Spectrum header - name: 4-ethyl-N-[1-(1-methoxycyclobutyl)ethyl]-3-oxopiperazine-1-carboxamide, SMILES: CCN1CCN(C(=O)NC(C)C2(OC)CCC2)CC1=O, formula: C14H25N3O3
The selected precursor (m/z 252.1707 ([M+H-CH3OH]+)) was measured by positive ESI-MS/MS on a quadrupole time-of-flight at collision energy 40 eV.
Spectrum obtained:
30-100%: m/z 127.087
5-30%: m/z 81.071 82.066 99.092
0-5%: m/z 70.029 85.041 97.077 99.056 107.050 126.102 129.102
Ion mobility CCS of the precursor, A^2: 162.3
